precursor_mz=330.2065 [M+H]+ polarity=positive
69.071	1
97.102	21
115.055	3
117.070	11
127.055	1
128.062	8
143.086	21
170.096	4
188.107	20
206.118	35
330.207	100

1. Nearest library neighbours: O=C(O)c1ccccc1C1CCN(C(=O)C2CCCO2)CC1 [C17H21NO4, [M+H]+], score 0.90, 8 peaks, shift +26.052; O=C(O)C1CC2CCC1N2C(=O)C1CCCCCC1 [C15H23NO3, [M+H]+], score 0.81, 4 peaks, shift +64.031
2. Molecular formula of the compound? C20H27NO3
3. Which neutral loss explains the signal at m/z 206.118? C8H12O
4. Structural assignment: CC1CCCC(C(=O)N2CCC(c3ccccc3C(=O)O)CC2)C1
5. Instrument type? Bruker timsTOF Pro 2
6. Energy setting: stepped 20/40/60 eV
7. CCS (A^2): 184.3
